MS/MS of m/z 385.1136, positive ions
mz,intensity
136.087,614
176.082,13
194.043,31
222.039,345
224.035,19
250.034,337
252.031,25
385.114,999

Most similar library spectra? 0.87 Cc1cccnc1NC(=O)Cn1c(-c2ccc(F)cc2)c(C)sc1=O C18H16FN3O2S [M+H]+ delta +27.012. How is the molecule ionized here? [M+H]+. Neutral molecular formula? C19H17FN4O2S. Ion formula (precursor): C19H18FN4O2S+. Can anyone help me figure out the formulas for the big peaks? 250.034 C12H9FNO2S+; 222.039 C11H9FNOS+; 194.043 C10H9FNS+; 136.087 C7H10N3+. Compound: N-(6-cyclopropylpyridazin-3-yl)-2-[4-(4-fluorophenyl)-5-methyl-2-oxo-2,3-dihydro-1,3-thiazol-3-yl]acetamide. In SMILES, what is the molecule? Cc1sc(=O)n(CC(=O)Nc2ccc(C3CC3)nn2)c1-c1ccc(F)cc1. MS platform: Bruker timsTOF Pro 2. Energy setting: 20 eV. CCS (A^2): 193.4.
